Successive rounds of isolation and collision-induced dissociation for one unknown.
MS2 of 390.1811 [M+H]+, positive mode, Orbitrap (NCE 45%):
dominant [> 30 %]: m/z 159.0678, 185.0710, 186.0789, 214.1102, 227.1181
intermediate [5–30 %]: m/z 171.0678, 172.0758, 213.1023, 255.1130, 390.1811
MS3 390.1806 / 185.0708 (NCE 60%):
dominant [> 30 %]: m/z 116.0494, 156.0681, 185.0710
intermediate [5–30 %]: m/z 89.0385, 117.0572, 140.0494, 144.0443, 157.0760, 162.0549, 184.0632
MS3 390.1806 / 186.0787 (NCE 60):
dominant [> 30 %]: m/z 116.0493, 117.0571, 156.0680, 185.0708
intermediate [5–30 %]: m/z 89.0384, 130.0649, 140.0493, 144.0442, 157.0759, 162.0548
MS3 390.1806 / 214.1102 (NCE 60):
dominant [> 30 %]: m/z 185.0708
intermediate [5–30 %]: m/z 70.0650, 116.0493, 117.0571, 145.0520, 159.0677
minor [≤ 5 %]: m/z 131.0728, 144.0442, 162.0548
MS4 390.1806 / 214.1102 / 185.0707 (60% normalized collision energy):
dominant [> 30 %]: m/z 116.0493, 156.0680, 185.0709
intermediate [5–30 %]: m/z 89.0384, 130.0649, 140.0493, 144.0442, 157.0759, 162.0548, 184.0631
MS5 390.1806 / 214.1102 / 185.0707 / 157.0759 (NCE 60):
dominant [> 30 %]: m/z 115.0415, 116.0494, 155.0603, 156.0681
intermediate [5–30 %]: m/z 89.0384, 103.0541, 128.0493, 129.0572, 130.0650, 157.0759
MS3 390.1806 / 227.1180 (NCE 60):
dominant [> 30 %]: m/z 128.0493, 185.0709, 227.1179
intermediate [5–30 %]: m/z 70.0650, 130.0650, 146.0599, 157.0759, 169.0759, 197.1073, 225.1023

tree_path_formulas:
C23H24N3O3+, minus C12H15NO2 gives C11H9N2O+
C23H24N3O3+, minus C12H14NO2 gives C11H10N2O+
C23H24N3O3+, minus C10H10NO2 gives C13H14N2O+, minus C2H5 gives C11H9N2O+, minus CO gives C10H9N2+
C23H24N3O3+, minus C9H9NO2 gives C14H15N2O+
Empirical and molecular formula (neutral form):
C23H23N3O3
Putative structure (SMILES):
c1cc2cccc(OCC(=O)Nc3ccc(C(C)=O)cc3)c2nc1N1CCCC1
